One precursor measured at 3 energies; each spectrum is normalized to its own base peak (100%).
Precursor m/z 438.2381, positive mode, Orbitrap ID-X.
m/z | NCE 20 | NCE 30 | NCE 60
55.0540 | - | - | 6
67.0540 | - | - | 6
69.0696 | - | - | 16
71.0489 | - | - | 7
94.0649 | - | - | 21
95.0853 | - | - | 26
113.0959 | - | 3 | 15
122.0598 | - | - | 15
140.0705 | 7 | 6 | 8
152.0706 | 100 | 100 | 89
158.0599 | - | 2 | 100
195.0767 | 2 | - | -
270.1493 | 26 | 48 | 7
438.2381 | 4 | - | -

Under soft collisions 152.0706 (C8H10NO2+) leads; under hard collisions 158.0599 (C10H8NO+) leads.
What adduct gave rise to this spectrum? [M+H]+. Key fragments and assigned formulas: 270.1493 C17H20NO2+; 158.0599 C10H8NO+; 152.0706 C8H10NO2+; 122.0598 C7H8NO+; 113.0959 C7H13O+; 95.0853 C7H11+; 94.0649 C6H8N+; 69.0696 C5H9+. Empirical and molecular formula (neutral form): C25H31N3O4. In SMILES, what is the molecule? COc1cc(C)[nH]c(=O)c1CNC(=O)c1c(C)n(C(C)C2CCOCC2)c2ccccc12.
